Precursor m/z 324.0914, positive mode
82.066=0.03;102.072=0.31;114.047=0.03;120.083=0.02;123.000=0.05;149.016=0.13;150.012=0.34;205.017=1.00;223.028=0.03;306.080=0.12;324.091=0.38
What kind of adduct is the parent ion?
[M+H]+
Which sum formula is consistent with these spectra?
C15H15ClFN3O2
Which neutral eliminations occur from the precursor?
H2O (water) to 306.080
Structure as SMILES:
O=C(c1cc(-c2ccccc2Cl)[nH]n1)N1CC(F)CC1CO
Name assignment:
[(2S,4S)-1-[5-(2-chlorophenyl)-1H-pyrazole-3-carbonyl]-4-fluoropyrrolidin-2-yl]methanol
Instrument:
Bruker timsTOF Pro 2
CE:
stepped 20/40/60 eV
CCS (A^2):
173.4
